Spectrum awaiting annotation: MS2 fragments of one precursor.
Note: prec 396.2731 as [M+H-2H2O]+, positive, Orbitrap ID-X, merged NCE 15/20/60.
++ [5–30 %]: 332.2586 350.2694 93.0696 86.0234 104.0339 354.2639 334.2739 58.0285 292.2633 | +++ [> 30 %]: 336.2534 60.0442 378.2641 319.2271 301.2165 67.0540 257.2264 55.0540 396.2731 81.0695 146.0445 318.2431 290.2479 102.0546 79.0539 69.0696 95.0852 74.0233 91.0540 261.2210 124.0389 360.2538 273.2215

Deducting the [M+H-2H2O]+ adduct from the precursor gives 396.2731 + 35.0139 = 431.2870 Da.
Neutral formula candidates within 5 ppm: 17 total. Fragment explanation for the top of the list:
C23H42FNO3S 0.0 ppm, 55%
C15H38FN7O6 +0.4 ppm, 78%
C22H41NO7 -3.1 ppm, 92%
Looks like C22H41NO7 is the answer: fragments fit, -3.1 ppm, RDBE 3.
Observed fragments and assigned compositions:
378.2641 C22H36NO4+, loss of water (H2O)
336.2534 C20H34NO3+, loss of acetic acid (C2H4O2)
319.2271 C20H31O3+, loss of C2H7NO2
301.2165 C20H29O2+, loss of C2H9NO3
67.0540 C5H7+, loss of C17H31NO5
60.0442 C2H6NO+, loss of C20H32O4
55.0540 C4H7+, loss of C18H31NO5
Observed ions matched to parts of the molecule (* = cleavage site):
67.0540 *C=CCCC*
60.0442 *C(N)C(*)O
55.0540 *CCCC
It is Fumifungin, C22H41NO7; SMILES string CCCCCCC(O)CCCCCCC=CC(O)C(OC(C)=O)C(O)C(N)C(=O)O.
Stereochemistry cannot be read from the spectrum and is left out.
